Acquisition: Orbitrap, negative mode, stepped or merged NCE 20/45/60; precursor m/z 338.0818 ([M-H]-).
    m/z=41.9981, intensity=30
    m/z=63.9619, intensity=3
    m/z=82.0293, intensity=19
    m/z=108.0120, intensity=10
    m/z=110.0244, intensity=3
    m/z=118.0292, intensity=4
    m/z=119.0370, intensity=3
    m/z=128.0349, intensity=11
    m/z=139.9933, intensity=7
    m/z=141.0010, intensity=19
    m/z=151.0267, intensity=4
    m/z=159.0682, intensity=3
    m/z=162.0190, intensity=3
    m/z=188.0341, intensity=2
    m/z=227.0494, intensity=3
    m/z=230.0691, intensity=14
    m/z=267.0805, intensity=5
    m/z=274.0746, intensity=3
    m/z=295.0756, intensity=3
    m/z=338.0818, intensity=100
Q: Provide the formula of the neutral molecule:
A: C14H17N3O5S
Q: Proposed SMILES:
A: CN(C)S(=O)(=O)c1ccc(C(=O)NC2CCC(=O)NC2=O)cc1
